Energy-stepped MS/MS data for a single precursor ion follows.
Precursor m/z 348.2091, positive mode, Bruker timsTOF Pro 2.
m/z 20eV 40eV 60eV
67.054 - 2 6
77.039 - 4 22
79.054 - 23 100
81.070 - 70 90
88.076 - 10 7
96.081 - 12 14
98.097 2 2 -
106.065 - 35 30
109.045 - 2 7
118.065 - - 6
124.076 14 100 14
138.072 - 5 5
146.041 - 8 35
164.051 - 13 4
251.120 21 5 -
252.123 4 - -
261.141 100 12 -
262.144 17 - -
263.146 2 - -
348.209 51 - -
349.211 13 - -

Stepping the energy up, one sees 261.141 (C15H18FN2O+) lose its lead to 79.054 (C6H7+).
{"adduct": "[M+H]+", "formula": "C19H26FN3O2", "smiles": "N1(C(CNC(=O)N2CCC3CC3C2)c2ccccc2F)CCOCC1"}
